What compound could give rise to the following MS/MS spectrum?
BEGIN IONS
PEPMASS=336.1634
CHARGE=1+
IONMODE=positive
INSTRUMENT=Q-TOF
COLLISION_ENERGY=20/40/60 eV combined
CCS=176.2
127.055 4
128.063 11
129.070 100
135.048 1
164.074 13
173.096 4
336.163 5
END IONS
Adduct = [M+H]+
Formula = C18H25NO3S
Groups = amide; benzene ring
Smiles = S1(=O)(=O)CCN(C(=O)CC2CCc3ccccc3C2)CC(C)C1
